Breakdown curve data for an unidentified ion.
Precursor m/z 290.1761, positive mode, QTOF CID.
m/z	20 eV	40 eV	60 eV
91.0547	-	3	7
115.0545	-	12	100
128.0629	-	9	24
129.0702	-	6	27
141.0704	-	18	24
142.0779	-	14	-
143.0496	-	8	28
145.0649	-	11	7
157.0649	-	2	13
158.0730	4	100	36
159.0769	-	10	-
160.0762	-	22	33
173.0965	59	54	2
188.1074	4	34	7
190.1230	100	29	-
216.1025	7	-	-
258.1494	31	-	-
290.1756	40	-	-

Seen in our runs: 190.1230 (C12H16NO+) tops the low-energy scan, 115.0545 (C9H7+) tops the high-energy scan.
In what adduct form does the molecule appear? [M+H]+
For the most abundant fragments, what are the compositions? 258.1494 C16H20NO2+, 190.1230 C12H16NO+, 188.1074 C12H14NO+, 173.0965 C12H13O+, 160.0762 C10H10NO+, 158.0730 C11H10O+, 157.0649 C11H9O+, 145.0649 C10H9O+
Formula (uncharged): C17H23NO3
Structure, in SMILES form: c1c(OC)ccc2c1C1(CC1)CN(C(=O)CC(C)OC)C2
